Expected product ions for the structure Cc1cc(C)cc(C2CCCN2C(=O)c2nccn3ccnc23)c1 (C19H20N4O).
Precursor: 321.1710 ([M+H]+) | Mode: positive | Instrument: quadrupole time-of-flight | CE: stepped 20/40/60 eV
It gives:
- High (30-100%): 321.172,159.117,129.070
- Mid (5-30%): 144.094,118.040,131.086,119.086,105.070
